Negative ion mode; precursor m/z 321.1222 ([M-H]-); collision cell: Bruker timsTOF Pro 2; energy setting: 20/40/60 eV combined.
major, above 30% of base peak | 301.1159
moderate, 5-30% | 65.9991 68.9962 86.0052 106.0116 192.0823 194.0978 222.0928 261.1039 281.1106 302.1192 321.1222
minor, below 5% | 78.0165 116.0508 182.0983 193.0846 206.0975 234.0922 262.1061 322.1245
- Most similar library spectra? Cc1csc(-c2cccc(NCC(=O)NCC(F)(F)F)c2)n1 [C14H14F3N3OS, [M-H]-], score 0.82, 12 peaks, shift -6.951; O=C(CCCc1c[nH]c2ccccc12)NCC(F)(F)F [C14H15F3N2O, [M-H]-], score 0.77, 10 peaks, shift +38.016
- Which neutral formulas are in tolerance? C17H17F3N2O (+0.6 ppm), C15H22F3O2P (-4.6 ppm), C17H23ClN2S (+7.5 ppm), C12H23F4O3P (-8.1 ppm), C16H25Cl2FO (+8.8 ppm); 50 CHNOPSFCl formulas within 10 ppm
- What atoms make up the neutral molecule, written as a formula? C17H17F3N2O
- Putative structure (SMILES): O=C(CNc1ccccc1Cc1ccccc1)NCC(F)(F)F
